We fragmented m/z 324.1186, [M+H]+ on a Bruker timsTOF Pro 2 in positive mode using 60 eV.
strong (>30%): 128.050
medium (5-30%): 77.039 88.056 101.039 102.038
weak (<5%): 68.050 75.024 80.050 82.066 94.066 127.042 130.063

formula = C15H18FN3O2S
smiles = CNCC1CC(F)CN1S(=O)(=O)c1cccc2ncccc12
